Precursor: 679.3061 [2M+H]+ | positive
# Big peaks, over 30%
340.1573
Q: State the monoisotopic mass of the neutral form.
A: 339.1495
Q: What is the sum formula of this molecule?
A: C18H18FN5O
Q: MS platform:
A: Bruker timsTOF Pro 2
Q: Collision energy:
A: 20 eV
Q: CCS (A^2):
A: 248.1
